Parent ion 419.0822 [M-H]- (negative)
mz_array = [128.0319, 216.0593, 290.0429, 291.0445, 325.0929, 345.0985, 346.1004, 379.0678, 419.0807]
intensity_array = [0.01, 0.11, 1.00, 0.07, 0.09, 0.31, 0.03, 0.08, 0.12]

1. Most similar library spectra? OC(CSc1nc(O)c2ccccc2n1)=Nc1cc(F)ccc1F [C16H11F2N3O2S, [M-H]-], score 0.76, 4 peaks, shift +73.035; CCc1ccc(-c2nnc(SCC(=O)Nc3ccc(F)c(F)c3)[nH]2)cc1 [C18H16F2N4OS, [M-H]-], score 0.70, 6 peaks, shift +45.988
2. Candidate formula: C19H18F2N4OS2
3. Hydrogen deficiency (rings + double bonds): 12
4. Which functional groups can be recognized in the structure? amide, thioether, benzene ring, thiophene, pyrimidine, aryl fluoride
5. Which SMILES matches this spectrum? Nc1nc(SCC(=O)Nc2c(F)cccc2F)nc2sc3c(c12)CCCCC3
6. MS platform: Bruker timsTOF Pro 2
7. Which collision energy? 20 eV
8. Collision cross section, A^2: 197.9
